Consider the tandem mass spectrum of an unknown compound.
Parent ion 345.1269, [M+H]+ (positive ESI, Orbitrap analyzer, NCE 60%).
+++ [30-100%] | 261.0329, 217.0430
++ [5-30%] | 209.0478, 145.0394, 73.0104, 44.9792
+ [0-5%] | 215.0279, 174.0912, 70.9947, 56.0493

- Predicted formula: C18H20N2O3S
- Resolved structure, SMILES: CCCCOc1ccc(-c2nc(C)c(C(=O)OCC)s2)cc1C#N
